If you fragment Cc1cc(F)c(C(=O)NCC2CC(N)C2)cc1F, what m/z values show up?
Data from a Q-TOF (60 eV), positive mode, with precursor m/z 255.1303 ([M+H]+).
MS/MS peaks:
+++ above 30% of base peak: [101.0199 127.0358]
++ 5-30%: [77.0386 107.0293 155.0308]
+ below 5%: [77.0197 81.0133]
CCS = 160.3
